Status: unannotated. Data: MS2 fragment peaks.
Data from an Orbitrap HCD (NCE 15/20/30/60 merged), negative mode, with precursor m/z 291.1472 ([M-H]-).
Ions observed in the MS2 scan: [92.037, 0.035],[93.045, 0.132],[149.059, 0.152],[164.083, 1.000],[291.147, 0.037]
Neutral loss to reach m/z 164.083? C6H9NO2. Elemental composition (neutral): C14H20N4O3. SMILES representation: CN(C)C(=O)c1cc(NC(=O)NC2(C)CCOC2)ccn1.
